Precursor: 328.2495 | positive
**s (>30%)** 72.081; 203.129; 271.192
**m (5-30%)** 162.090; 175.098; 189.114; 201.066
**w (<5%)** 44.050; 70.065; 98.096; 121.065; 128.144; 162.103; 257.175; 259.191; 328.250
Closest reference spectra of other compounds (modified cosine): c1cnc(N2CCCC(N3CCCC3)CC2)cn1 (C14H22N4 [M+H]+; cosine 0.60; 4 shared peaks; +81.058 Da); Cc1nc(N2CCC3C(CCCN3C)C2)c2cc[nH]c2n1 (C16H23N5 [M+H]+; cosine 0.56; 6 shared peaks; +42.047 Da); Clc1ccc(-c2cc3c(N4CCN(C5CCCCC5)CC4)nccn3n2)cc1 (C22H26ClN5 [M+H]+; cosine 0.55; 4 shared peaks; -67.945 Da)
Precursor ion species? [M+H]+
What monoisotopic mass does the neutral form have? 327.2423
Which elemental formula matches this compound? C19H29N5
Exercise: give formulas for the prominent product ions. 271.192 C16H23N4+; 203.129 C11H15N4+; 175.098 C9H11N4+; 162.090 C8H10N4+; 72.081 C4H10N+
Putative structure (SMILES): Cc1c(C)n(C2CCCC2)c2ncnc(N3CCCN(C)CC3)c12
Which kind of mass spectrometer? Orbitrap ID-X
CE: NCE 45%
